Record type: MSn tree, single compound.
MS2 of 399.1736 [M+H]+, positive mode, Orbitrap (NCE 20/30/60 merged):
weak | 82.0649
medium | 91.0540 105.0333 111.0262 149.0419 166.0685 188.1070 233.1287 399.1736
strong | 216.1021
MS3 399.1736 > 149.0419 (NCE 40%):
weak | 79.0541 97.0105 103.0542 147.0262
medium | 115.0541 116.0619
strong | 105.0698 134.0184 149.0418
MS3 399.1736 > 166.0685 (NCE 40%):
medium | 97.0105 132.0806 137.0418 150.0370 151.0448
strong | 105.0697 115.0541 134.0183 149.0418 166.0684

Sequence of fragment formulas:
C22H27N2O3S+ -(C13H18N2O3)-> C9H9S+
C22H27N2O3S+ -(C13H15NO3)-> C9H12NS+
{"formula": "C22H26N2O3S", "smiles": "CC1(CNC(=O)c2ccc(CN3CCCCC3=O)cc2)OCCc2sccc21"}
